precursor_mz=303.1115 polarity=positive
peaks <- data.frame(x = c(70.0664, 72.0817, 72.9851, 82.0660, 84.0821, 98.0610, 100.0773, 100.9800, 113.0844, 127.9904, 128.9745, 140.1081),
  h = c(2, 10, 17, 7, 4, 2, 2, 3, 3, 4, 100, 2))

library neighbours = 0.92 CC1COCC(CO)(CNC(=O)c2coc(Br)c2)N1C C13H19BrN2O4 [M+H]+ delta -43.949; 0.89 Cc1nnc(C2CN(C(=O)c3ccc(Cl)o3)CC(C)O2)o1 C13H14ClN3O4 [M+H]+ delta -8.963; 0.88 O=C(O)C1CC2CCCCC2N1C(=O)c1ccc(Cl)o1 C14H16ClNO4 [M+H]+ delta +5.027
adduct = [M+H]+
formula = C13H19ClN2O4
fragments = 128.9745 C5H2ClO2+; 127.9904 C5H3ClNO+; 100.9800 C4H2ClO+; 84.0821 C5H10N+; 82.0660 C5H8N+; 72.9851 C3H2Cl+; 72.0817 C4H10N+
groups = amide; alcohol; tertiary amine; morpholine; furan; aryl chloride
name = 5-chloro-N-{[(3S,5R)-3-(hydroxymethyl)-4,5-dimethylmorpholin-3-yl]methyl}furan-3-carboxamide
smiles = CC1COCC(CO)(CNC(=O)c2coc(Cl)c2)N1C
instrument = Bruker timsTOF Pro 2
collision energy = 60 eV
